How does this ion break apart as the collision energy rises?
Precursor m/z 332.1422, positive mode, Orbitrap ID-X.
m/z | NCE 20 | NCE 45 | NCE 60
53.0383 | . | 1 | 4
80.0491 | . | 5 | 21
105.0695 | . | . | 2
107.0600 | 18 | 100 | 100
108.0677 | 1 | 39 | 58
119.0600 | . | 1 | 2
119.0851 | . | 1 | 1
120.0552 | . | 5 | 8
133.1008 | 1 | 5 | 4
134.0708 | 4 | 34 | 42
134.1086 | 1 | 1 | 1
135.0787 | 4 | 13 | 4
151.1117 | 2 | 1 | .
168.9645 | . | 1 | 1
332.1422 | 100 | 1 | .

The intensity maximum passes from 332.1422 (C17H22N3O2S+) at low energy to 107.0600 (C6H7N2+) at high energy.
Fragmented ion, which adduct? [M+H]+. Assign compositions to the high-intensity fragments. 135.0787 C7H9N3+, 134.0708 C7H8N3+, 108.0677 C6H8N2+, 107.0600 C6H7N2+. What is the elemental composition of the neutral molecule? C17H21N3O2S. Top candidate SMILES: Cc1cc(C)c(C)c(S(=O)(=O)N2CCc3ncncc3C2)c1C.
